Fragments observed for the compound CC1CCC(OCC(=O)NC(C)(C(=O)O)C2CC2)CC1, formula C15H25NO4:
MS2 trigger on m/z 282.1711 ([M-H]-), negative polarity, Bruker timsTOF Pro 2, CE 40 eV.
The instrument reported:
74.0243	10
84.0812	23
101.0605	4
109.0653	7
111.0817	29
128.0717	100
142.0877	16
170.1183	10
Ion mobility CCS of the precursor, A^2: 172.4
